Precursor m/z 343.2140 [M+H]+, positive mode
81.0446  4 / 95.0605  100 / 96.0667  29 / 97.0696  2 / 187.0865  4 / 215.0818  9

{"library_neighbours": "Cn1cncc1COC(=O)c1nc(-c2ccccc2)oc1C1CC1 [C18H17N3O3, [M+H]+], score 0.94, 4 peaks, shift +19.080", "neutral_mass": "342.2056", "formula": "C19H26N4O2", "groups": "amide; tertiary amine; benzene ring; pyrrolidine; imidazole", "smiles": "CC1CN(C(=O)c2ccc(OCc3nccn3C)cc2)CC1N(C)C", "instrument": "Bruker timsTOF Pro 2", "collision_energy": "40 eV", "ccs": "197.0"}
